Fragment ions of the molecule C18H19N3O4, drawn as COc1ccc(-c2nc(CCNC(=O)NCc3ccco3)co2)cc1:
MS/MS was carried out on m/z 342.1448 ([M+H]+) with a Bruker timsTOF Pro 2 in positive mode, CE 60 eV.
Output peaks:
135.0460  100
134.0609  81 "C8H8NO+"
81.0349  22 "C5H5O+"
131.0737  20 "C9H9N+"
91.0554  14 "C7H7+"
107.0500  12 "C7H7O+"
77.0399  10 "C6H5+"
119.0373  9
133.0657  8
115.0552  8
147.0816  8
159.0688  7 "C10H9NO+"
132.0576  6
174.0922  5 "C11H12NO+"
130.0662  5 "C9H8N+"
CCS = 181.7
